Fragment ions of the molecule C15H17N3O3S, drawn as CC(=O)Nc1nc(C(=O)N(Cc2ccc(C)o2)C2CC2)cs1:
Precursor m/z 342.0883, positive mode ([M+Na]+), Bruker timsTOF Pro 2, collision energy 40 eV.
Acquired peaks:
Large (30-100%)	164.0022 [C5H5N2NaOS+], 192.0313
Medium (5-30%)	95.0495 [C6H7O+], 144.0787 [C8H11NNa+], 191.0261, 191.9963 [C6H5N2NaO2S+], 232.0154 [C8H7N3NaO2S+], 232.0204, 248.0469 [C9H11N3NaO2S+]
Small (0-5%)	151.0849, 193.0176, 232.0114
